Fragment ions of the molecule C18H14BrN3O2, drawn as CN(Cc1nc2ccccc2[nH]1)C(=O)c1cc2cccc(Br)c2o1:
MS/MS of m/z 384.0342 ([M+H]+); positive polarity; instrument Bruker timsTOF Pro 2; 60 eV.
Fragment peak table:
131.0608 [1000] [C8H7N2+] 104.0496 [276] 77.0384 [112] [C6H5+] 166.9493 [73] [C7H4Br+] 222.9387 [73] [C9H4BrO2+]
Collision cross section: 185.1
